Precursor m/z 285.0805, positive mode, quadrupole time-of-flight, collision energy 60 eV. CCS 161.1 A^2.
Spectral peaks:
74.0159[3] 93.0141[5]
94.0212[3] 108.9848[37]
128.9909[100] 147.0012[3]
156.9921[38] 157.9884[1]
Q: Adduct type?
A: [M+H]+
Q: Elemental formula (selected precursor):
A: C13H15ClFN2O2+
Q: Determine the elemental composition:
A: C13H14ClFN2O2
Q: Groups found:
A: amide, benzene ring, pyrrolidine, aryl fluoride, aryl chloride
Q: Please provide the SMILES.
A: CC1CN(C(=O)c2ccc(Cl)c(F)c2)CC1C(N)=O
